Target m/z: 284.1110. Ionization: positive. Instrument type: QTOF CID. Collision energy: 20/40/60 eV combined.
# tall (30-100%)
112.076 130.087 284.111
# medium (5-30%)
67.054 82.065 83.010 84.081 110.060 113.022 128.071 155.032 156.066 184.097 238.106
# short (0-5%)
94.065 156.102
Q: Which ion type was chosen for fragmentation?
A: [M+H]+
Q: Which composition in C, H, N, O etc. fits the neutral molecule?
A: C11H16F3NO4
Q: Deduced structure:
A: O=C(O)C1CCN(C(=O)CCOCC(F)(F)F)CC1
